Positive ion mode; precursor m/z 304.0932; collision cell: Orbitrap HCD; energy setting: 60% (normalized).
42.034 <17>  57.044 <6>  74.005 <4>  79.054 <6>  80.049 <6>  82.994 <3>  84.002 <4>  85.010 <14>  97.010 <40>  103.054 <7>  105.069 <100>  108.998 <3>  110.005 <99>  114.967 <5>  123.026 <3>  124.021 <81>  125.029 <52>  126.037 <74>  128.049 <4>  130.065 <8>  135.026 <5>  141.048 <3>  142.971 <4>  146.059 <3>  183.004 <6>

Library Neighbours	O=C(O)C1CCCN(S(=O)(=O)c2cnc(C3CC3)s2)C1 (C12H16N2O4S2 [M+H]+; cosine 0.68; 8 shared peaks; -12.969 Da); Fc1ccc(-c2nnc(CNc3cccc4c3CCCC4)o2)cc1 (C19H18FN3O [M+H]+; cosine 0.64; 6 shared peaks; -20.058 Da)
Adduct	[M+H]+
Neutral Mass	303.0864
Formula	C15H17N3S2
Groups	benzene ring; thiophene
Smiles	CC(=NNC(=S)NCCc1ccccc1)c1cccs1
